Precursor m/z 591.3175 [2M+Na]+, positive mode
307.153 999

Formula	C16H20N4O
Instrument	Bruker timsTOF Pro 2
Collision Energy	60 eV
Ccs	238.8
